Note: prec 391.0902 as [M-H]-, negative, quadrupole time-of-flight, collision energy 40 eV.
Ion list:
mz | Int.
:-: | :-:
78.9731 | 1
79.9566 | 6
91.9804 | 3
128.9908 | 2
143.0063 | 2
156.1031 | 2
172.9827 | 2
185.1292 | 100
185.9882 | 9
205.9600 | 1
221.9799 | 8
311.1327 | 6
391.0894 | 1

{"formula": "C16H22ClFN2O4S", "smiles": "CCN(CC(=O)O)C1CCN(S(=O)(=O)Cc2ccc(F)c(Cl)c2)CC1", "name": "2-({1-[(3-chloro-4-fluorophenyl)methanesulfonyl]piperidin-4-yl}(ethyl)amino)acetic acid"}
